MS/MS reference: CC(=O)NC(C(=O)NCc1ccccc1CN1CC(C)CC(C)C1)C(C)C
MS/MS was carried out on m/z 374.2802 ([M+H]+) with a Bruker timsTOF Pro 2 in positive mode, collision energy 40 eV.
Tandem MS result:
Peak m/z  RelativeIntensity
72.0809  324
93.0700  198
105.0701  169
114.0917  440
120.0812  1000
121.0652  133
216.1755  309
374.2801  71
